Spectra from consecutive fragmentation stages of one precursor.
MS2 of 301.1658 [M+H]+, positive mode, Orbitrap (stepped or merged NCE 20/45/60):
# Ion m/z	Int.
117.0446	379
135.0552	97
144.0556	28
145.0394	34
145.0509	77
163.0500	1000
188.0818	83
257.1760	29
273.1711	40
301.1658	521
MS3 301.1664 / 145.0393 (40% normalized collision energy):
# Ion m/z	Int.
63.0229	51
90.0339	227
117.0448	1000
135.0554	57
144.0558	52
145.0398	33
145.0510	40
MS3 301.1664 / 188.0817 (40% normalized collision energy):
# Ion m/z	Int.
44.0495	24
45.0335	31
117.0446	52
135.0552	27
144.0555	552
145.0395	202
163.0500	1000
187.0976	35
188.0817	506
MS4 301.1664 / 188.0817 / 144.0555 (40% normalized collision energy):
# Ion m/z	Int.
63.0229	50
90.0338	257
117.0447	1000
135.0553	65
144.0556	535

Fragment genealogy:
C16H21N4O2+, minus C8H16N2O gives C8H5N2O+
C16H21N4O2+, minus C6H11NO gives C10H10N3O+, minus C2H4O gives C8H6N3+
1. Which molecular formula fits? C16H20N4O2
2. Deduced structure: N1(C(=O)c2cc3cnccc3[nH]2)CCNC(=O)C1CC(C)C
